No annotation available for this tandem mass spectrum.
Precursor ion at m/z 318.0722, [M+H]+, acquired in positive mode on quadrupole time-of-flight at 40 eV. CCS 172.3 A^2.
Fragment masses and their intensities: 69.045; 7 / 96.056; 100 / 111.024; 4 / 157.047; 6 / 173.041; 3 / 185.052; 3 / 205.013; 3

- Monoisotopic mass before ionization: 317.0646
- Can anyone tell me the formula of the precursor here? C12H14F2N3O3S+
- Top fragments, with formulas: 157.047 C8H7F2O+, 96.056 C4H6N3+, 69.045 C3H5N2+
- m/z 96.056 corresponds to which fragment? C4H6N3+
- Anyone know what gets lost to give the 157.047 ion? C4H7N3O2S
- what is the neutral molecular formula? C12H13F2N3O3S
- Compute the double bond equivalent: 7
- Functional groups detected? aniline nitrogen, sulfonamide, benzene ring, pyrazole
- Inferred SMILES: c1(S(=O)(=O)Nc2ccnn2C)ccc(OCC(F)F)cc1
